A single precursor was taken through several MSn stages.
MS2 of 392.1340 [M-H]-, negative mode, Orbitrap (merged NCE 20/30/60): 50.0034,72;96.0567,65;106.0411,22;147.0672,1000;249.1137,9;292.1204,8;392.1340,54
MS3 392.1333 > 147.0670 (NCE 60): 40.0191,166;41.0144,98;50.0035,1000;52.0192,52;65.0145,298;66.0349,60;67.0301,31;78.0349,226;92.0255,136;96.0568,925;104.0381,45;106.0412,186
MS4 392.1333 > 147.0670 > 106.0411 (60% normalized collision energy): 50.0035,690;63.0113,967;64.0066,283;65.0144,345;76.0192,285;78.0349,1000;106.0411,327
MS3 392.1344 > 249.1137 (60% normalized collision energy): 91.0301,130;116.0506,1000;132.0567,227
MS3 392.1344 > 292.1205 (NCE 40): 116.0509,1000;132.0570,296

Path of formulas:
C18H17F3N5O2- -(C11H10F3NO2)-> C7H7N4- -(C2H3N)-> C5H4N3-
C18H17F3N5O2- -(C2H3F3O)-> C16H14N5O-
FORMULA: C18H18F3N5O2
SMILES: n1c(C)cc2nccc(NC(=O)NCc3ccc(COCC(F)(F)F)cc3)n12
